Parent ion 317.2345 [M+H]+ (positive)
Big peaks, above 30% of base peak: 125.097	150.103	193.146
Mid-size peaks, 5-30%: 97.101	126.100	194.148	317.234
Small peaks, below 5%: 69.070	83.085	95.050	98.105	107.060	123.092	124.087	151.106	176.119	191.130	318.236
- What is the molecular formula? C18H28N4O
- Top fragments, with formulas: 193.146 C10H17N4+, 150.103 C8H12N3+, 125.097 C8H13O+, 97.101 C7H13+, 83.085 C6H11+
- SMILES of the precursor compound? Cc1cc(C)nc(N2CCN(C(=O)C3C(C)(C)C3(C)C)CC2)n1
- Instrument: Bruker timsTOF Pro 2
- Collision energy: stepped 20/40/60 eV
- Collision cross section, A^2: 179.4
